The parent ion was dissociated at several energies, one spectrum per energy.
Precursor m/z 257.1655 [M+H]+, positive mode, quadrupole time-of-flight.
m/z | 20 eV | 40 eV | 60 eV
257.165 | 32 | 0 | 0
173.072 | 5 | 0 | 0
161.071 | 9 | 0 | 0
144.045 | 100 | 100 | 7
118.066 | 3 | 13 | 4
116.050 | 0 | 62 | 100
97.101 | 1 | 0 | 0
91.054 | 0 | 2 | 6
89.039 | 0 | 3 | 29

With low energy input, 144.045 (C9H6NO+) is the prominent product ion; with high energy input, 116.050 (C8H6N+) is.
- Which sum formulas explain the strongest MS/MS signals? 144.045 C9H6NO+, 118.066 C8H8N+, 116.050 C8H6N+
- Anyone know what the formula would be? C16H20N2O
- Structure, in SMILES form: CC(C)(CNC(=O)c1cccc2[nH]ccc12)C1CC1
